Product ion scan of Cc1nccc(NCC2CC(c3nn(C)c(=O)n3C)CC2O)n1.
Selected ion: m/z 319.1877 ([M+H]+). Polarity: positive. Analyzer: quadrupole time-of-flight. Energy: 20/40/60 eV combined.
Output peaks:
tall, > 30 %: [319.189 [C15H23N6O2+]]
medium, 5–30 %: [77.039 [C6H5+]	79.054 [C6H7+]	93.045 [C5H5N2+]	110.072 [C5H8N3+]	114.067 [C4H8N3O+]	122.072 [C6H8N3+]	126.067 [C5H8N3O+]	135.092 [C8H11N2+]	192.114 [C10H14N3O+]	301.177 [C15H21N6O+]]
short, ≤ 5 %: [164.082 [C8H10N3O+]]
Ion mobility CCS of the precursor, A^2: 186.9
